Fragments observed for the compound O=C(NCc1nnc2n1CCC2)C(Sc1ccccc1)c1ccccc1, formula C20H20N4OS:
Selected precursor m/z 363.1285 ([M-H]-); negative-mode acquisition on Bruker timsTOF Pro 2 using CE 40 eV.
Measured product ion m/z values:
>30% at m/z 109.0119 / 199.0590.
5-30% at m/z 121.0118 / 122.0199 / 198.0506.
<5% at m/z 286.0912.
